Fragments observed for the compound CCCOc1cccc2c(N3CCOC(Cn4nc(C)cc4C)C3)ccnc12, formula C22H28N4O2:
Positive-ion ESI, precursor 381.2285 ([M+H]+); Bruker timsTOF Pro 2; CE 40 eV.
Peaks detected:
[135.0923,100] [153.1029,2] [187.0872,14] [201.1155,3] [204.0901,4]
[205.0983,19] [229.1342,7] [247.1450,36] [381.2293,5]
Ion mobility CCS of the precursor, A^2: 195.8
